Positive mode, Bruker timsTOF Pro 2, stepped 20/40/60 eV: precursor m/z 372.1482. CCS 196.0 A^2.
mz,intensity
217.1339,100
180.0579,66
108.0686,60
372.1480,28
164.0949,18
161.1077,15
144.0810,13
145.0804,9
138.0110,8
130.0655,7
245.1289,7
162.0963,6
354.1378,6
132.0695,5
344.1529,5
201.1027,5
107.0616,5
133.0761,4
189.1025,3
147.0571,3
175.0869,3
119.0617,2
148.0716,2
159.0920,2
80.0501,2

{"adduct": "[M+H]+", "neutral_mass": "371.1401", "candidate_formulas": "C17H23ClFN3O3 (-0.7 ppm), C20H22ClN3O2 (+2.3 ppm), C13H27ClFN5S2 (+7.8 ppm); 77 CHNOPSFCl formulas within 10 ppm", "formula": "C20H22ClN3O2", "fragments": "217.1339 C13H17N2O+, 180.0579 C10H11ClN+, 161.1077 C10H13N2+, 144.0810 C10H10N+, 108.0686 C6H8N2+", "rdbe": "11", "groups": "amide; lactam; aniline nitrogen; benzene ring; aryl chloride", "smiles": "C1(=O)C(Nc2ccc(NC(=O)CC)cc2)CCCN1c1ccccc1Cl"}
